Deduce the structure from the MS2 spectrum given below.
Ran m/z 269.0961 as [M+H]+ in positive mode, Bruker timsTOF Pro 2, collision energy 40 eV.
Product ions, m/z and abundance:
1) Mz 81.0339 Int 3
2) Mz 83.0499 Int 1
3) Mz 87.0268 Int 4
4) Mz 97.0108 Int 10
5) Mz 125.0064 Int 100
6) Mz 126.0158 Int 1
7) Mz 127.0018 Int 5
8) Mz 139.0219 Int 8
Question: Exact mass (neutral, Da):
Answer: 268.0882
Question: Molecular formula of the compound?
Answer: C12H16N2O3S
Question: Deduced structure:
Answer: CC(C)C(Sc1ccc(O)cc1)C(=O)NC(N)=O
